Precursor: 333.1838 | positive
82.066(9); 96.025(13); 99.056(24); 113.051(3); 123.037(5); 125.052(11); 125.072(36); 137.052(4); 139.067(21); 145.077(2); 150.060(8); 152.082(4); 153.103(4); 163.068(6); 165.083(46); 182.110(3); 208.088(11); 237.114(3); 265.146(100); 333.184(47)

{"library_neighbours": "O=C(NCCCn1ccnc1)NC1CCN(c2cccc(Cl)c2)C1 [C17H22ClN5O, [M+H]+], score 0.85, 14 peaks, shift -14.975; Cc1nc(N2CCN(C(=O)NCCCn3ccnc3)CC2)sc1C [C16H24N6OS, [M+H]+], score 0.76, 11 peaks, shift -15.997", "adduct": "[M+H]+", "formula": "C16H21FN6O", "rdbe": "9", "smiles": "O=C(NCCCn1ccnc1)NC1CCN(c2ncccc2F)C1", "name": "3-[1-(3-fluoropyridin-2-yl)pyrrolidin-3-yl]-1-[3-(1H-imidazol-1-yl)propyl]urea", "instrument": "Bruker timsTOF Pro 2", "collision_energy": "20/40/60 eV combined", "ccs": "168.6"}
